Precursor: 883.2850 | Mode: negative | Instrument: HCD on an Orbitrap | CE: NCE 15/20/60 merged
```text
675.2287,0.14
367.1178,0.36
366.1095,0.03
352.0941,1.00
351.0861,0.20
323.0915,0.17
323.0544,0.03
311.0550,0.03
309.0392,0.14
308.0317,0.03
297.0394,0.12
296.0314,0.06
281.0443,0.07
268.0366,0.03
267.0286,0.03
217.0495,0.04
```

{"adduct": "[M+HCOO]-", "formula": "C39H50O20", "class": "Phenylpropanoids and polyketides > Flavonoids", "np_class": "Shikimates and Phenylpropanoids; Flavonoids; Flavonols", "smiles": "COc1ccc(-c2oc3c(CC=C(C)C)c(OC4OC(CO)C(O)C(O)C4O)cc(O)c3c(=O)c2OC2OC(C)C(O)C(OC3OC(CO)C(O)C(O)C3O)C2O)cc1", "name": "Epimedin A1", "main_family": "Berberidaceae"}
